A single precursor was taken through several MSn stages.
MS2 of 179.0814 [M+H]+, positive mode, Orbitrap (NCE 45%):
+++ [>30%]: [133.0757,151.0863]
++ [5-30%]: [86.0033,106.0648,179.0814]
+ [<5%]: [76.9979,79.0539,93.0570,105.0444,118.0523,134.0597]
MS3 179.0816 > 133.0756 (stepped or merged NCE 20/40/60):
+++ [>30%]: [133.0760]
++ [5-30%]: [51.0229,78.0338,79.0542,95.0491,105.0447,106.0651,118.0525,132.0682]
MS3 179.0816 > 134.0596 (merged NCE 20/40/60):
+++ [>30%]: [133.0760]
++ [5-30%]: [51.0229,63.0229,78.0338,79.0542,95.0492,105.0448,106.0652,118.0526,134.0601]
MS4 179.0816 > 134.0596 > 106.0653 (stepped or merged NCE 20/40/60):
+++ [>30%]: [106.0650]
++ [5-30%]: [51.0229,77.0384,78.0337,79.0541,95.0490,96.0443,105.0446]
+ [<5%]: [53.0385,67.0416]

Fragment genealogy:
C9H11N2O2+ -(CH2O2)-> C8H9N2+
C9H11N2O2+ -(CH3NO)-> C8H8NO+ -(CO)-> C7H8N+
Question: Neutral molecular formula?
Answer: C9H10N2O2
Question: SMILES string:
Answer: O=C(O)c1ccc2c(n1)CCCN2
Question: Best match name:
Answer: 5,6,7,8-tetrahydro-1,5-naphthyridine-2-carboxylic acid
